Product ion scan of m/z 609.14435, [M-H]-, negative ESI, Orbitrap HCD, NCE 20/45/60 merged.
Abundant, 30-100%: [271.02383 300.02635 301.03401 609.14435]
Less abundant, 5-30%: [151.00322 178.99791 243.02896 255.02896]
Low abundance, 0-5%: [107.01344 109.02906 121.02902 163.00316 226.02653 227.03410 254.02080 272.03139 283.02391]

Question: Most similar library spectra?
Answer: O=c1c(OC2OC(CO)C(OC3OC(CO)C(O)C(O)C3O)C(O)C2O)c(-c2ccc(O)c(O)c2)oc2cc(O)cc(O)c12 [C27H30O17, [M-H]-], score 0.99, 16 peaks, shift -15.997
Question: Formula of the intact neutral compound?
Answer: C27H30O16
Question: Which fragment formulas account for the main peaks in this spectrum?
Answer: 301.03401 C15H9O7-, 300.02635 C15H8O7-, 271.02383 C14H7O6-, 255.02896 C14H7O5-, 151.00322 C7H3O4-
Question: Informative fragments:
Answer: 151.00322 = flavonoid A-ring RDA ion (1,3A-)
Question: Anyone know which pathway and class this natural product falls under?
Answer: Shikimates and Phenylpropanoids / Flavonoids
Question: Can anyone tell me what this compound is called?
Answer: RUTIN
Question: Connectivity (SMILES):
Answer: CC1OC(OCC2OC(Oc3c(-c4ccc(O)c(O)c4)oc4cc(O)cc(O)c4c3=O)C(O)C(O)C2O)C(O)C(O)C1O
Question: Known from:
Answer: Hypericum perforatum, Styphnolobium japonicum and others
